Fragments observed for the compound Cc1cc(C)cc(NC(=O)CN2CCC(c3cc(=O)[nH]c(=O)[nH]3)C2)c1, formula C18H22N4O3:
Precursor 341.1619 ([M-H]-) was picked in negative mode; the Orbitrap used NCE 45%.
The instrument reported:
{41.998, 100} CNO-
{120.081, 30} C8H10N-
{139.051, 37} C6H7N2O2-
{149.071, 7} C8H9N2O-
{151.051, 13} C7H7N2O2-
{151.087, 14} C8H11N2O-
{177.103, 64} C10H13N2O-
{178.061, 7} C8H8N3O2-
